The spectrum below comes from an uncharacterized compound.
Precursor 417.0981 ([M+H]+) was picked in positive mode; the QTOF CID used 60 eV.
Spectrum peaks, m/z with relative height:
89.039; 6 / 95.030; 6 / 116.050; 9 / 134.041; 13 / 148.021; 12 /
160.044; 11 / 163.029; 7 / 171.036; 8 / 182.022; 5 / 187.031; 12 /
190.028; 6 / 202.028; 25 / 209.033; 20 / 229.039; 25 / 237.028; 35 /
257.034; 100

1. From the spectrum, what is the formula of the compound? C20H12F4N4O2
2. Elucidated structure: O=C(Nc1ccc(-c2cnco2)cc1)c1cnn(-c2ccc(F)cc2)c1C(F)(F)F
